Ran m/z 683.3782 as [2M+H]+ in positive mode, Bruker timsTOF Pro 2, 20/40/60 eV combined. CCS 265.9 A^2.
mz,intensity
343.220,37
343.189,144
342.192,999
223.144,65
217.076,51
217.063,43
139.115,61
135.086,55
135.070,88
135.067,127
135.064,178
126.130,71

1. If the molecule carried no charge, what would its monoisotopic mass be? 341.1852
2. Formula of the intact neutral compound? C18H23N5O2
3. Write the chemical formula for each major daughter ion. 135.070 C8H9NO+, 135.067 C6H7N4+, 126.130 C8H16N+
4. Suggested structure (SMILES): c12ccnn1c(NC(=O)C1CC(=O)N(C3CCCCCC3)C1)ccn2
